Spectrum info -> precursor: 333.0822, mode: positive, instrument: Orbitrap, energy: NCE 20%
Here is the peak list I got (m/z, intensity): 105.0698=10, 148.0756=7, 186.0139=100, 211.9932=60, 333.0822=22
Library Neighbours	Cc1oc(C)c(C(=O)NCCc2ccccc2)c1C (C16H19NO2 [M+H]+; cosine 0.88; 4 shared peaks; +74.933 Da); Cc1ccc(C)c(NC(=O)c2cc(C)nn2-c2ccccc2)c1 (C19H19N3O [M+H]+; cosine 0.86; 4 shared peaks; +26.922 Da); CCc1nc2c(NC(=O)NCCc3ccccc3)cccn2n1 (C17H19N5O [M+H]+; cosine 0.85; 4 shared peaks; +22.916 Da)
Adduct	[M+H]+
Neutral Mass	332.0750
Candidate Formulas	C17H17ClN2OS (-0.3 ppm), C20H10F2N2O (-3.6 ppm), C15H16N4OS2 (-4.9 ppm); 38 CHNOPSFCl formulas within 5 ppm
Formula	C17H17ClN2OS
Smiles	CCn1c(C(=O)NCCc2ccccc2)cc2sc(Cl)cc21
